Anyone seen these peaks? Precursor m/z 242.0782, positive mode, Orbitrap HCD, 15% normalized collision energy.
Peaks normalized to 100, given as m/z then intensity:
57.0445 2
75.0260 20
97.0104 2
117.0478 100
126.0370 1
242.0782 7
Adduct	[M+H]+
Formula	C10H15N3S2
Smiles	CCSC1=NCN(Cc2cccs2)CN1
